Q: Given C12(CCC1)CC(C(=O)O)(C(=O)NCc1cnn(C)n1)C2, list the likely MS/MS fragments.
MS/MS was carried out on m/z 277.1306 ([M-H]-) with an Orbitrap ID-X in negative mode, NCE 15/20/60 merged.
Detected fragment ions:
MAJOR: 233.1408; 138.0924; 41.9983
MODERATE: 94.0409; 277.1307; 66.0095
MINOR: 95.0364; 110.0613
